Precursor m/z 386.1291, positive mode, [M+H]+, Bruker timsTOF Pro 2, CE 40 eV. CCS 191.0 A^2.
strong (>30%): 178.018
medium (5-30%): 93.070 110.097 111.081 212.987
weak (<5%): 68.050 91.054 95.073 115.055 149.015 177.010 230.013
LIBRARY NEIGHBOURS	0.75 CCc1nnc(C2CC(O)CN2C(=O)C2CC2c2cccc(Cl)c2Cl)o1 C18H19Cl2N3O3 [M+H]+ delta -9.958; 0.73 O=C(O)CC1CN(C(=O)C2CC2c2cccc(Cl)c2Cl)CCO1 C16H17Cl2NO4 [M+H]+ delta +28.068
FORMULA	C19H25Cl2NO3
FRAGMENTS	212.987 C10H7Cl2O+; 111.081 C7H11O+; 110.097 C7H12N+
SMILES	C(NC(=O)C1CC1c1cccc(Cl)c1Cl)C1(O)CC(OCC)C1(C)C
NAME	2-(2,3-dichlorophenyl)-N-[(3-ethoxy-1-hydroxy-2,2-dimethylcyclobutyl)methyl]cyclopropane-1-carboxamide
